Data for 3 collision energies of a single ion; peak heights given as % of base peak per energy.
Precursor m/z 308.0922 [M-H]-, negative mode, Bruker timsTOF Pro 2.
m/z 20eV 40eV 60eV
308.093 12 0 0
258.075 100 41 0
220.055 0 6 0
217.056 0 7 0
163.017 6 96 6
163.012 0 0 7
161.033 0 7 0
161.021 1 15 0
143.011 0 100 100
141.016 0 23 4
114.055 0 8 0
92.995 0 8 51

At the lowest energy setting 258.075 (C12H11F3NO2-) is the base peak; at the highest, 143.011 (C7H2F3-) is.
Neutral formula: C13H15F4NO3. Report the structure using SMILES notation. CCC(CO)(CO)NC(=O)c1cc(C(F)(F)F)ccc1F. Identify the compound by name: N-(2-ethyl-1,3-dihydroxypropan-2-yl)-2-fluoro-5-(trifluoromethyl)benzamide.
